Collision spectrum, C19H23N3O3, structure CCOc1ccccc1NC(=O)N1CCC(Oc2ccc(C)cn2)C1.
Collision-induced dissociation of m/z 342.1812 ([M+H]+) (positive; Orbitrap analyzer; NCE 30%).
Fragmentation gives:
> 30 %: [205.097 [C11H13N2O2+]]
5–30 %: [233.128 [C13H17N2O2+]; 162.091 [C10H12NO+]; 110.060 [C6H8NO+]; 96.044 [C5H6NO+]; 70.065 [C4H8N+]]
≤ 5 %: [135.080 [C9H11O+]]
